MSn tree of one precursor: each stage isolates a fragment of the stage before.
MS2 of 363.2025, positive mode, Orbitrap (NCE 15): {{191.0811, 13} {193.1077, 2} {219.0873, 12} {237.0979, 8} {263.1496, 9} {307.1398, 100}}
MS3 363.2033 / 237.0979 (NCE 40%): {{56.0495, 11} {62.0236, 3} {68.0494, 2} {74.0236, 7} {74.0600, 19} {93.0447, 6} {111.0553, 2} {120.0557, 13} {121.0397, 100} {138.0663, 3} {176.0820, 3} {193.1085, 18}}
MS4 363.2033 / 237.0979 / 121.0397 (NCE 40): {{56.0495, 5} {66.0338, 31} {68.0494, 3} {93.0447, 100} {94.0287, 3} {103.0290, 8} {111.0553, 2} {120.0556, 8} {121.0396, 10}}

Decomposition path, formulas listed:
C18H27N4O4+, minus C8H14O gives C10H13N4O3+, minus C4H8N2O2 gives C6H5N2O+
Q: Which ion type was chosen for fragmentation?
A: [M+H]+
Q: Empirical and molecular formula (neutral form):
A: C18H26N4O4
Q: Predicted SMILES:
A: c1(C(=O)NC2CN(C(=O)OC(C)(C)C)C2)cccnc1NC(=O)C(C)C
